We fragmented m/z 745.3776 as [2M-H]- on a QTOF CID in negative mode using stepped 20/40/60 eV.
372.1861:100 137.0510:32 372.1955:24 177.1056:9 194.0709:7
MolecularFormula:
C19H24FN5O2
Structure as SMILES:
CC1Cc2c(C(=O)N3CCCN(c4cncc(F)c4)CC3)n[nH]c2C(C)O1
